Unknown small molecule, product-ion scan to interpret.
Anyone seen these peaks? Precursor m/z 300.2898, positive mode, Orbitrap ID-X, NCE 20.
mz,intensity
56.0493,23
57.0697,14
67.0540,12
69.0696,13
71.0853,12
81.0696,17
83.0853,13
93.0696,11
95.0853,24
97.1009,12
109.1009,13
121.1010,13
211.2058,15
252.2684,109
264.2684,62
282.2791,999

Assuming [M+H]+, what neutral mass results? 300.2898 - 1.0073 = 299.2825 Da.
Only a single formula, C18H37NO2, lies within 5 ppm of the measured mass (+0.3 ppm, RDBE 1).
Identify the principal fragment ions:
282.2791 C18H36NO+, loss of water (H2O)
264.2684 C18H34N+, loss of two waters (H4O2); d18:1 sphingoid base
252.2684 C17H34N+, loss of CH4O2
The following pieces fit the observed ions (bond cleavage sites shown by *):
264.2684 *CC(N)C(*)C=CCCCCCCCCCCCCC
252.2684 *C(N)C(*)C=CCCCCCCCCCCCCC
Assign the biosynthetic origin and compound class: Fatty acids > Sphingolipids
Matched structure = sphingosine, C18H37NO2, OCC(N)C(O)C=CCCCCCCCCCCCCC
